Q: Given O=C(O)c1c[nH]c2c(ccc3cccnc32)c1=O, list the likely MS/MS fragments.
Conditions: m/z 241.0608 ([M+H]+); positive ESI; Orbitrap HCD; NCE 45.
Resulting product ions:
5-30%: 140.0498 / 167.0607 / 179.0609
30-100%: 195.0557 / 223.0508 / 241.0613
